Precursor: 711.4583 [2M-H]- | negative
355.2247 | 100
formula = C19H28N6O
fragments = 355.2247 C19H27N6O-
rdbe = 9
instrument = Bruker timsTOF Pro 2
collision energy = 20 eV
ccs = 265.6
